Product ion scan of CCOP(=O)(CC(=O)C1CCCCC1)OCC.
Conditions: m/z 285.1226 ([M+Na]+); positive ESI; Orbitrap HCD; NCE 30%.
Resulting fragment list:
# major (30-100%)
285.1227 [C12H23NaO4P+]
# moderate (5-30%)
257.0911 [C10H19NaO4P+]
